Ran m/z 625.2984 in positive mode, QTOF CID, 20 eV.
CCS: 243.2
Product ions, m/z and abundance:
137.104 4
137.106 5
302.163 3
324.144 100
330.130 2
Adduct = [2M+Na]+
Neutral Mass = 301.1539
Formula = C15H19N5O2
Precursor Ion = C30H38N10NaO4+
Fragments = 324.144 C15H19N5NaO2+
Smiles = COC1CC(c2ncn[nH]2)N(C(=O)Cc2ccc(C)nc2)C1
